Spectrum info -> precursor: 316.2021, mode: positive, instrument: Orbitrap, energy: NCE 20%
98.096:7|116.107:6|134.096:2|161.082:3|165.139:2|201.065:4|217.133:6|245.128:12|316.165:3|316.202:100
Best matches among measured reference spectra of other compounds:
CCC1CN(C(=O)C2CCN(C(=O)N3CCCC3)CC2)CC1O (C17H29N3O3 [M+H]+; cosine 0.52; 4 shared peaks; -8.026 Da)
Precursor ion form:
[M+H]+
Formula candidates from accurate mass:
C9H27FN7O2P (+0.1 ppm), C18H25N3O2 (+0.5 ppm), C13H25F4N3O (+4.6 ppm); 11 CHNOPSFCl formulas within 5 ppm
Formula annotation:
C18H25N3O2
Proposed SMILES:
CCc1ccnc(C(=O)N2CCC(C(=O)N3CCCC3)CC2)c1
What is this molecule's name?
4-ethyl-2-[4-(pyrrolidine-1-carbonyl)piperidine-1-carbonyl]pyridine
